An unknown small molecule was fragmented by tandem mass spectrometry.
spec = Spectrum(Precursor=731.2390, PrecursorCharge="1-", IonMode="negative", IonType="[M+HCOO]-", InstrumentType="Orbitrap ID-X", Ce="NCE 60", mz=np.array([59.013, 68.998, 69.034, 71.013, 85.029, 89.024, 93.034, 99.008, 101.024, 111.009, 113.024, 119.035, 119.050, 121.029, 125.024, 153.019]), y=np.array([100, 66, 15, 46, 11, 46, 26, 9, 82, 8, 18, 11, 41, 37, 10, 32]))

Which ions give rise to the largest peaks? 101.024 C4H5O3-; 89.024 C3H5O3-; 71.013 C3H3O2-; 68.998 C3HO2-; 59.013 C2H3O2-. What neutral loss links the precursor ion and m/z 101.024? C28H38O16. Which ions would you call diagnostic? 113.024 = hexuronic-acid or hexose ring fragment, 59.013 = acetate or sugar cross-ring ion. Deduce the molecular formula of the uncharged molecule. C31H42O17. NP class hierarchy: Terpenoids > Monoterpenoids > Secoiridoid monoterpenoids. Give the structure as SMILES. CC=C1C(OC2OC(CO)C(O)C(O)C2O)OC=C(C(=O)OC)C1CC(=O)OCC1OC(OCCc2ccc(O)cc2)C(O)C(O)C1O. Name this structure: Nuezhenide. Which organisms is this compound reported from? Ligustrum lucidum, Ligustrum japonicum, among others.
